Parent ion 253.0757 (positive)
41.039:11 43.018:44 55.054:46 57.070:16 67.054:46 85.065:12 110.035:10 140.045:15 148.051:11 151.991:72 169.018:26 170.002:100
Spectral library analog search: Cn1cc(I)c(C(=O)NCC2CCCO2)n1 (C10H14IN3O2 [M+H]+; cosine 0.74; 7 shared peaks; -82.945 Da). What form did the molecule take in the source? [M+H]+. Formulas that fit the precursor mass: C8H6F2N8 (+0.3 ppm), C10H18ClO3P (+0.9 ppm), C10H12N4O2S (+1.3 ppm); 9 CHNOPSFCl formulas within 5 ppm. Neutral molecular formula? C10H12N4O2S. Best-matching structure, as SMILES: C(C1CCCO1)n1c(=S)[nH]c(=O)c2[nH]cnc21. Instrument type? Orbitrap ID-X. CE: NCE 60.
